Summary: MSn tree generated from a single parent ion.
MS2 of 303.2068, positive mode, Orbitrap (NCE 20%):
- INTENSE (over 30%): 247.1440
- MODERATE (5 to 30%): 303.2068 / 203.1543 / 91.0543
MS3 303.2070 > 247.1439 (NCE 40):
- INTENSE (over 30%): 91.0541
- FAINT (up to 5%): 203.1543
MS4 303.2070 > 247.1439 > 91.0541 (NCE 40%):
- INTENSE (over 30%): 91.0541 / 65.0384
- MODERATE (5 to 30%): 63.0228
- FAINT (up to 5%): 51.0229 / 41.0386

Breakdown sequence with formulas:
C18H27N2O2+ -(C4H8)-> C14H19N2O2+ -(C7H12N2O2)-> C7H7+
1. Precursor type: [M+H]+
2. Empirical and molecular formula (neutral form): C18H26N2O2
3. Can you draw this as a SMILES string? CC(C)(C)OC(=O)N1CCC2(CN(Cc3ccccc3)C2)C1
4. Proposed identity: tert-butyl 2-benzyl-2,6-diazaspiro[3.4]octane-6-carboxylate
